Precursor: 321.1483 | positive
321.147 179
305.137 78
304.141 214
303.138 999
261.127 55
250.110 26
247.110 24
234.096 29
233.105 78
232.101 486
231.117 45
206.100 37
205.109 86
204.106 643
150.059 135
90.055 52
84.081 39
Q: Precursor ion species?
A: [M+H]+
Q: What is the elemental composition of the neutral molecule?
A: C13H24N2O5S
Q: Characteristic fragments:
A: 84.081 = tetrahydropyridinium (piperidine type)
Q: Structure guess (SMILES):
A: CCCCS(=O)(=O)N1CCC(C(=O)NCCC(=O)O)CC1
Q: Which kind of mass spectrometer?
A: Bruker timsTOF Pro 2
Q: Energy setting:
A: 20 eV
Q: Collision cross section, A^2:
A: 169.1
